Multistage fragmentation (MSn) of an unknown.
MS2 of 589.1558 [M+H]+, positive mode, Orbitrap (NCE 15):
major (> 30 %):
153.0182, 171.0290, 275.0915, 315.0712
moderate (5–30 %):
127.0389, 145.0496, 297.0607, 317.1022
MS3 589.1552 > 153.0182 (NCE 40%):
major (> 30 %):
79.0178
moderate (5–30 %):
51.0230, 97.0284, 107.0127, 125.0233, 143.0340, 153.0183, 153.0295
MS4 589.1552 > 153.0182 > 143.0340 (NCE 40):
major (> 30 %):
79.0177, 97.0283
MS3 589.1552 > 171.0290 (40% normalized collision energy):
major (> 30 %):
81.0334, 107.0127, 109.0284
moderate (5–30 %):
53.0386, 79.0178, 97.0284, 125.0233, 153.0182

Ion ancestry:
C28H29O14+ -(C21H24O10)-> C7H5O4+
C28H29O14+ -(C21H22O9)-> C7H7O5+
formula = C28H28O14
smiles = O=C(OCC1OC(Oc2cc(O)c(C(=O)CCc3ccc(O)cc3)c(O)c2)C(O)C(O)C1O)c1cc(O)c(O)c(O)c1
